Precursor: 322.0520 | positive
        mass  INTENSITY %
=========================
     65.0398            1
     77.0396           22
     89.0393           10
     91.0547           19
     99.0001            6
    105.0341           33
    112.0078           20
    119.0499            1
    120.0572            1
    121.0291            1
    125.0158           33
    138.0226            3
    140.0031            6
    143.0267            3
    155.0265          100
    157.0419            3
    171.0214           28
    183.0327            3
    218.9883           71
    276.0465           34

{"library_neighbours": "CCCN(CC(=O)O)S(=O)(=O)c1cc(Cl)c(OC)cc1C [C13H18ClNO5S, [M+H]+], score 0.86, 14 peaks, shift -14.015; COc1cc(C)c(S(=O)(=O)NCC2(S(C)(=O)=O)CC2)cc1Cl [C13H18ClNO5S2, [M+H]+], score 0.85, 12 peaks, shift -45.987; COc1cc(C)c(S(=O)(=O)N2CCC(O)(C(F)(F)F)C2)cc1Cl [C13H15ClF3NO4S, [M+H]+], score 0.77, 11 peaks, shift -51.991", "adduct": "[M+H]+", "candidate_formulas": "C13H12ClN5OS (-1.2 ppm), C12H16ClNO5S (+3.0 ppm), C11H11N7OS2 (-6.0 ppm); 79 CHNOPSFCl formulas within 10 ppm", "formula": "C12H16ClNO5S", "precursor_ion": "C12H17ClNO5S+", "fragments": "276.0465 C11H15ClNO3S+; 218.9883 C8H8ClO3S+; 155.0265 C8H8ClO+; 125.0158 C7H6Cl+; 105.0341 C7H5O+", "smiles": "COc1cc(C)c(S(=O)(=O)N(C)C(C)C(=O)O)cc1Cl", "instrument": "Bruker timsTOF Pro 2", "collision_energy": "stepped 20/40/60 eV", "ccs": "166.6"}
